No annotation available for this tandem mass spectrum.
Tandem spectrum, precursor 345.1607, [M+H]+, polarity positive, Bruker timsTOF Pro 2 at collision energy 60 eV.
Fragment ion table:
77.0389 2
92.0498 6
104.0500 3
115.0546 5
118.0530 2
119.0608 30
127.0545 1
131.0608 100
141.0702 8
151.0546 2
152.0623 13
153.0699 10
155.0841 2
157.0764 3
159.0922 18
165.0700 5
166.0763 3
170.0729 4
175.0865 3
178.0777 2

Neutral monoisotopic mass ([M+H]+): 345.1607 - 1.0073 = 344.1534 Da
Elemental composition C22H20N2O2 (+2.7 ppm, RDBE 14), picked from 64 formulas within 10 ppm.
With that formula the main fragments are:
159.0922 C10H11N2+, loss of C12H10O2
153.0699 C12H9+, loss of C10H12N2O2
152.0623 C12H8+, loss of C10H13N2O2
131.0608 C8H7N2+, loss of C14H14O2
119.0608 C7H7N2+, loss of C15H14O2
Explained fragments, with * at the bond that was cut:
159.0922 *CC(*)Cn1cnc2ccccc21
153.0699 *c1ccc(-c2ccccc2)cc1
152.0623 *c1ccc(-c2ccccc2)cc1
131.0608 *Cn1cnc2ccccc21
Taken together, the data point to OC(COc1ccc(-c2ccccc2)cc1)Cn1cnc2ccccc21 (C22H20N2O2).
